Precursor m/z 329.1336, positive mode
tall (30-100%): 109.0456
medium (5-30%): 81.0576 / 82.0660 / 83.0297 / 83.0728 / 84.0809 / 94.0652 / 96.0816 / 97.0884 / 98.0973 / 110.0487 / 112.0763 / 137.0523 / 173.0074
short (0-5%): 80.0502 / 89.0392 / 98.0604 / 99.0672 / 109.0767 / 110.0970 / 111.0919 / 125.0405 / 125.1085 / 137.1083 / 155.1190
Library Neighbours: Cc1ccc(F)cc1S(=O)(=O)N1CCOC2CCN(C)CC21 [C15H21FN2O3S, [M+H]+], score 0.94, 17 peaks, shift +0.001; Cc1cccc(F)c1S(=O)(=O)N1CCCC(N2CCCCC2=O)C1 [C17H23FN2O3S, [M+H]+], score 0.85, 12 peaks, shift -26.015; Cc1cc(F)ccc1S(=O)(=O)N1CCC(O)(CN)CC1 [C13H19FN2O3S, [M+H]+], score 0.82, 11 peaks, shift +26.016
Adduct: [M+H]+
Formula: C15H21FN2O3S
Fragments: 173.0074 C7H6FO2S+, 109.0456 C7H6F+, 98.0973 C6H12N+, 96.0816 C6H10N+, 82.0660 C5H8N+
Groups: tertiary amine; sulfonamide; benzene ring; piperidine; morpholine; aryl fluoride
Smiles: Cc1cccc(F)c1S(=O)(=O)N1CCOC2CCN(C)CC21
Instrument: Bruker timsTOF Pro 2
Collision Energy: 60 eV
Ccs: 175.1
